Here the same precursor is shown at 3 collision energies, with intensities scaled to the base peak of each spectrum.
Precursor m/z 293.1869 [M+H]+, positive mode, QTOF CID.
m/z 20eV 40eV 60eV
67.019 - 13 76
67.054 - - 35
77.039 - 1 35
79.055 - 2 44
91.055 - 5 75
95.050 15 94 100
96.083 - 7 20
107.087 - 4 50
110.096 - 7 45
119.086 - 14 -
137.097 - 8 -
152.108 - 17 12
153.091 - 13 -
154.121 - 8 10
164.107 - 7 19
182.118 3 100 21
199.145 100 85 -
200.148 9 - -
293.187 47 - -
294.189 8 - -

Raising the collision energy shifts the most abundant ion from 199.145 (C10H19N2O2+) to 95.050 (C6H7O+).
Predicted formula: C16H24N2O3. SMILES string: NC(=O)C1CCOC1C1CCN(C(=O)C=C2CCC2)CC1.
